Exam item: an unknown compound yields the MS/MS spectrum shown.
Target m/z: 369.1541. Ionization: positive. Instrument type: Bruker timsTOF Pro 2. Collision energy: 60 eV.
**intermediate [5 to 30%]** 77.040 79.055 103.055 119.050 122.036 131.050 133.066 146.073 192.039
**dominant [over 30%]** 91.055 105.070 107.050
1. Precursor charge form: [M+H]+
2. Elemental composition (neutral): C17H19F3N4O2
3. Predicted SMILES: O=C(NCc1ccccc1OC1CCC1)Nc1ccn(CC(F)(F)F)n1
